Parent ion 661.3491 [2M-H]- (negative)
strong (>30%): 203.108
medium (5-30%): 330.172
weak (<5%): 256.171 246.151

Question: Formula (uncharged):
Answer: C19H25NO4
Question: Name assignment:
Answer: 2-[4-(4-phenylcyclohexanecarbonyl)morpholin-2-yl]acetic acid
Question: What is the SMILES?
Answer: C1COC(CC(=O)O)CN1C(=O)C1CCC(c2ccccc2)CC1
Question: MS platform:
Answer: Bruker timsTOF Pro 2
Question: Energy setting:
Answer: 60 eV
Question: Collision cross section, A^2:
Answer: 252.6
